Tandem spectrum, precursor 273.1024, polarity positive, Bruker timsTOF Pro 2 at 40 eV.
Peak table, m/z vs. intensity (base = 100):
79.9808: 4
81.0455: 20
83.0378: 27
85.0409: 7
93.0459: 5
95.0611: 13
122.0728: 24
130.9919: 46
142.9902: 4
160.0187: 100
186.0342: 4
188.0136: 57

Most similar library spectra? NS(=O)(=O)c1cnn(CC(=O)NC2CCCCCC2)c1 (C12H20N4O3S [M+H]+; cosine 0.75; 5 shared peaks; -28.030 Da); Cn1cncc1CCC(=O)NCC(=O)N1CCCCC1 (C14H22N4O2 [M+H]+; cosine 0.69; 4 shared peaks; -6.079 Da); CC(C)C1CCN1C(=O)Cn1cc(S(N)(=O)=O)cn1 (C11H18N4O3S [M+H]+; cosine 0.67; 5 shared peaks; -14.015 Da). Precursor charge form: [M+H]+. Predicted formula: C10H16N4O3S. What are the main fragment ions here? 188.0136 C5H6N3O3S+; 160.0187 C4H6N3O2S+; 130.9919 C3H3N2O2S+; 122.0728 C6H8N3+; 81.0455 C4H5N2+. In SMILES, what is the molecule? CC1CC(NC(=O)Cn2cc(S(N)(=O)=O)cn2)C1.
